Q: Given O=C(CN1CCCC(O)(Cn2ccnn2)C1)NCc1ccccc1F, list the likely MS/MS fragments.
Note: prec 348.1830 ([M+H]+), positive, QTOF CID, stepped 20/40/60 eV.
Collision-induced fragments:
96.0815 18 C6H10N+
98.0609 5 C5H8NO+
108.0819 12
109.0458 25 C7H6F+
110.0974 11 C7H12N+
126.0926 25 C7H12NO+
167.1192 9
195.1251 31
249.1410 6 C14H18FN2O+
261.1409 89 C15H18FN2O+
279.1516 8 C15H20FN2O2+
348.1836 100 C17H23FN5O2+
CCS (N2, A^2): 183.9
